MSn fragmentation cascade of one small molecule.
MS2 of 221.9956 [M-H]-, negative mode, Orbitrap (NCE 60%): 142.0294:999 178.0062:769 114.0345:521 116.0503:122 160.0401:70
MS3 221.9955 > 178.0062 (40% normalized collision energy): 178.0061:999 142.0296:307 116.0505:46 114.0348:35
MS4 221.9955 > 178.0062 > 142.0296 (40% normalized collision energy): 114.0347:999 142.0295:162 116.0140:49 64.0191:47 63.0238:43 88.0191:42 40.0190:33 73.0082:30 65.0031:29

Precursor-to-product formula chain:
C10H5ClNO3- -(CO2)-> C9H5ClNO- -(ClH)-> C9H4NO-
formula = C10H6ClNO3
smiles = O=C(O)c1c[nH]c2ccc(Cl)cc2c1=O
